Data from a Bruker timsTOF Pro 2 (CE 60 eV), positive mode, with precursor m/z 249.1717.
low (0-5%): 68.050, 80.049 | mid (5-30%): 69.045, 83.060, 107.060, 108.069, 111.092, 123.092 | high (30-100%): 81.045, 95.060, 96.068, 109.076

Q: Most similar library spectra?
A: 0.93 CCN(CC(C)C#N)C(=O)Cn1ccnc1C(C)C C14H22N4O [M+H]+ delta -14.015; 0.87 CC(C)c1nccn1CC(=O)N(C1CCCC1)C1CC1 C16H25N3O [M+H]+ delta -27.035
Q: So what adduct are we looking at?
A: [M+H]+
Q: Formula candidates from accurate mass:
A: C10H21FN4O2 (-1.7 ppm), C13H20N4O (+2.9 ppm), C12H25ClN2O (-4.5 ppm), C13H28S2 (+4.8 ppm); 6 CHNOPSFCl formulas within 10 ppm
Q: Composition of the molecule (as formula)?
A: C13H20N4O
Q: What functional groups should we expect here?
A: amide, nitrile, imidazole
Q: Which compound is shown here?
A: N-(2-cyanoethyl)-N-ethyl-2-[2-(propan-2-yl)-1H-imidazol-1-yl]acetamide
Q: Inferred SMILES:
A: CCN(CCC#N)C(=O)Cn1ccnc1C(C)C
